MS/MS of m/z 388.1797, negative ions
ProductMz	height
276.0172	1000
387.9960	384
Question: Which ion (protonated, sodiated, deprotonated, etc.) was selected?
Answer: [M+Cl]-
Question: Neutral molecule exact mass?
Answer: 353.2103
Question: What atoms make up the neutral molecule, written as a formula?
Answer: C21H27N3O2
Question: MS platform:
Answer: Orbitrap ID-X
Question: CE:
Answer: NCE 15%
